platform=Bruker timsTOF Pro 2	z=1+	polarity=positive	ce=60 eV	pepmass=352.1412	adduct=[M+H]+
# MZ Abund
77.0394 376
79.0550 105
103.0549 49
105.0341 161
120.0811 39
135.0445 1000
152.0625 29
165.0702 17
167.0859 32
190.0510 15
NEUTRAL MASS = 351.1331
FORMULA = C18H17N5O3
FRAGMENTS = 135.0445 C8H7O2+; 105.0341 C7H5O+; 103.0549 C8H7+; 79.0550 C6H7+; 77.0394 C6H5+
DIAGNOSTIC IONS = 135.0445 = methylenedioxybenzyl or methoxybenzoyl, 77.0394 = phenyl
SMILES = O=C(NCc1ccc2c(c1)OCO2)C(Cc1ccccc1)n1cnnn1
NAME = N-[(1,3-dioxaindan-5-yl)methyl]-3-phenyl-2-(1H-1,2,3,4-tetrazol-1-yl)propanamide
